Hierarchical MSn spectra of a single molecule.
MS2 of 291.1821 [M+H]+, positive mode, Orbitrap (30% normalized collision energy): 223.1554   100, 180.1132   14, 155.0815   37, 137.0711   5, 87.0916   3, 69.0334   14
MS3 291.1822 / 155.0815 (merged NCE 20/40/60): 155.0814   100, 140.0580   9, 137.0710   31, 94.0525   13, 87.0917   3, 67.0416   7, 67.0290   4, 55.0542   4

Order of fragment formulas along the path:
C15H23N4O2+, minus C8H12N2 gives C7H11N2O2+
1. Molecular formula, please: C15H22N4O2
2. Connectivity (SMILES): CC(C)c1cc(C(=O)N2CCN(C(=O)C3CC3)CC2)n[nH]1
